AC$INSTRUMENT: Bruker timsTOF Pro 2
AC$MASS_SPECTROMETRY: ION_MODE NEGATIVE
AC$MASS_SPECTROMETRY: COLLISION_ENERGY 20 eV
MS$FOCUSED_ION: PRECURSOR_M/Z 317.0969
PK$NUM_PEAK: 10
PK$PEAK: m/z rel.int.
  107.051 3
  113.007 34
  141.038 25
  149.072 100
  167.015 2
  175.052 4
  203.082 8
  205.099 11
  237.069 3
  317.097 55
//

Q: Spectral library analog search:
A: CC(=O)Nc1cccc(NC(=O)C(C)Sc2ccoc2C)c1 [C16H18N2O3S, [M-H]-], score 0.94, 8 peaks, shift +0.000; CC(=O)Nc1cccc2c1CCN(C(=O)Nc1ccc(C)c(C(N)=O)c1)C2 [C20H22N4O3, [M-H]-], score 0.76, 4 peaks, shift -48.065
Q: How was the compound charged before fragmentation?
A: [M-H]-
Q: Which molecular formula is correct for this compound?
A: C16H18N2O3S
Q: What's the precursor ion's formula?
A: C16H17N2O3S-
Q: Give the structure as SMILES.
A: CNC(=O)c1cccc(NC(=O)C(C)Sc2ccoc2C)c1
